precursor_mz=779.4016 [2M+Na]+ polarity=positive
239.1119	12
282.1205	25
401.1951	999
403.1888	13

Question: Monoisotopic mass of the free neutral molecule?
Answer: 378.2056
Question: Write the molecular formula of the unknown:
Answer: C22H26N4O2
Question: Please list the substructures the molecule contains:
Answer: amide; aniline nitrogen; urea; benzene ring; piperidine
Question: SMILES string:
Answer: NC(=O)N1CCC(C(=O)Nc2ccccc2CN2CCc3ccccc32)CC1
Question: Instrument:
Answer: Bruker timsTOF Pro 2
Question: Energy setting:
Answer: 40 eV
Question: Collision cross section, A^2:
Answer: 273.7
